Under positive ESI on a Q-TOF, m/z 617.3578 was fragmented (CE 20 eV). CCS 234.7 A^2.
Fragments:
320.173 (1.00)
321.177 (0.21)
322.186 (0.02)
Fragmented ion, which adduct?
[2M+Na]+
Q: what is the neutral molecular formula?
C18H23N3O
Annotated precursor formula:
C36H46N6NaO2+
Main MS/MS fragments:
320.173 C18H23N3NaO+
